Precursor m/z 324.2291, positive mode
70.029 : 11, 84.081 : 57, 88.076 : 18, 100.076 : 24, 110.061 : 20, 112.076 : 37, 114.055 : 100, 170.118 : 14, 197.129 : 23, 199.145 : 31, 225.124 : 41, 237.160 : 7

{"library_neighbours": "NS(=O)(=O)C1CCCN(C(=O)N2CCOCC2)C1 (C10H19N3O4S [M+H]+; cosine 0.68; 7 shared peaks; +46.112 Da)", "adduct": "[M+H]+", "neutral_mass": "323.2209", "candidate_formulas": "C10H29N9OS (+0.8 ppm), C17H29N3O3 (+2.9 ppm), C12H30ClN7O (+5.5 ppm); 15 CHNOPSFCl formulas within 10 ppm", "formula": "C17H29N3O3", "rdbe": "5", "smiles": "C(=O)(NCC1CCCC1)N1CCCC(C(=O)N2CCOCC2)C1", "instrument": "Bruker timsTOF Pro 2", "collision_energy": "40 eV", "ccs": "183.0"}
